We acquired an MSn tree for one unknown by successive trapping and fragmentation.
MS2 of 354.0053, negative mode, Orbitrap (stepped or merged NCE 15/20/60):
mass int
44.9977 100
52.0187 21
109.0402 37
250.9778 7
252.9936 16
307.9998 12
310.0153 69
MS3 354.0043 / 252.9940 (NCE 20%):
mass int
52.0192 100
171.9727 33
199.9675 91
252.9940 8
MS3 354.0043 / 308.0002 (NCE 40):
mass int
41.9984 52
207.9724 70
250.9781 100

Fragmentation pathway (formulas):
C14H10Cl2N3O4-, minus C3H3NO3 gives C11H7Cl2N2O-
C14H10Cl2N3O4-, minus CH2O2 gives C13H8Cl2N3O2-
Precursor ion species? [M+HCOO]-
Give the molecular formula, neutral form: C13H9Cl2N3O2
2D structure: Cn1c(=O)c(C#N)cn(Cc2ccc(Cl)c(Cl)c2)c1=O
